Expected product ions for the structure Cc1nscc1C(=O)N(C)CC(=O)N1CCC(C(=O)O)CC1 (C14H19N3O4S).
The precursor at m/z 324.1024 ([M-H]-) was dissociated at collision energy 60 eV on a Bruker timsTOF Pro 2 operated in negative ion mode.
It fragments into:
medium, 5-30%: 96.0457 98.0073 111.9855 112.9932 128.0173 137.0346 153.0126 164.9760 195.0240
tall, above 30% of base peak: 128.0713 180.0001 181.0080
Collision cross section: 173.2
